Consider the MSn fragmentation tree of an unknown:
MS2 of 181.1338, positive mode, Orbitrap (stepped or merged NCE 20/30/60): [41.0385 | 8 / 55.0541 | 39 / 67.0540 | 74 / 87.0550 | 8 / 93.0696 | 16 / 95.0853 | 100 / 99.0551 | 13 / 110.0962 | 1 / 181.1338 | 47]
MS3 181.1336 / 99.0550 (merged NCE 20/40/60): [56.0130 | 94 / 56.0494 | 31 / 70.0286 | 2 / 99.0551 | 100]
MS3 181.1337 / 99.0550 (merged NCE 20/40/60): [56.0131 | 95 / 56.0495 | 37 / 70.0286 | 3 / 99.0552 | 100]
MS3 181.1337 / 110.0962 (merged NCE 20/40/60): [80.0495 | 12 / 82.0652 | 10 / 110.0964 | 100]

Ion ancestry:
C10H17N2O+, minus C6H10 gives C4H7N2O+
C10H17N2O+, minus C6H10 gives C4H7N2O+
C10H17N2O+, minus C3H5NO gives C7H12N+
adduct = [M+H]+
formula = C10H16N2O
class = Organoheterocyclic compounds > Azolines > Oxazolines
smiles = C1COC(NC(C2CC2)C2CC2)=N1
name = Rilmenidine
